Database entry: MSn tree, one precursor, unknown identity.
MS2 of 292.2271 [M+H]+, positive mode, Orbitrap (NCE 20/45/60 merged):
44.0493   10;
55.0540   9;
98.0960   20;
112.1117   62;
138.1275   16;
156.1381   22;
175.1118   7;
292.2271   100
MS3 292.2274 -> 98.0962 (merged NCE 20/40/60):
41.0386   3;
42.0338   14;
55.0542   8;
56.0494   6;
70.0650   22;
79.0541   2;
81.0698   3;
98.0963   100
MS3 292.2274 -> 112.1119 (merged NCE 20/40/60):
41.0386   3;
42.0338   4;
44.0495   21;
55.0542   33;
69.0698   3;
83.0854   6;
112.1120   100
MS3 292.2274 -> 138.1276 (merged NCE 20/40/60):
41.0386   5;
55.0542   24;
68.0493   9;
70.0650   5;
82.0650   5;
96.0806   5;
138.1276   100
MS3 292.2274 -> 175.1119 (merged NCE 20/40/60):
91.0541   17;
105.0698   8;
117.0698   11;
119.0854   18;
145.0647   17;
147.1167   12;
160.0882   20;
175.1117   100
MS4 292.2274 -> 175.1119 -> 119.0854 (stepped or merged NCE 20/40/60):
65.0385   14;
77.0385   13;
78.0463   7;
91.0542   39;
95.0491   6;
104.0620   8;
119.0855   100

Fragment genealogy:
C18H30NO2+ -(C12H18O2)-> C6H12N+
C18H30NO2+ -(C11H16O2)-> C7H14N+
C18H30NO2+ -(C9H14O2)-> C9H16N+
C18H30NO2+ -(C6H15NO)-> C12H15O+ -(C3H4O)-> C9H11+
{"formula": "C18H29NO2", "smiles": "Cc1cc(C)c(C)c(OCC(O)CN2CCCCC2C)c1"}
